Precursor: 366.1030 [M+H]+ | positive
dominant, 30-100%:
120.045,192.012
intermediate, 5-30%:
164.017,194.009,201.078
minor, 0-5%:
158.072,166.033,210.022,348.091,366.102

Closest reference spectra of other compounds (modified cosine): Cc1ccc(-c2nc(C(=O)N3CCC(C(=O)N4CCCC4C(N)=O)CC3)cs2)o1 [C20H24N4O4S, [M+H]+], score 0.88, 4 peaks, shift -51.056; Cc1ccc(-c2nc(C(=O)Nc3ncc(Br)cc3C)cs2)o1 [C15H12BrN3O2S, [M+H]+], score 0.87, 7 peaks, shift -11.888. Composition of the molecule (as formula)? C18H15N5O2S. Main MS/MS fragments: 201.078 C10H9N4O+; 192.012 C9H6NO2S+; 164.017 C8H6NOS+; 158.072 C9H8N3+; 120.045 C7H6NO+. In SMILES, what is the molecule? c1(-c2nc(C(=O)Nc3cccc(-c4nncn4C)c3)cs2)ccc(C)o1. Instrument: Bruker timsTOF Pro 2. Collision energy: 40 eV. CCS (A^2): 196.0.
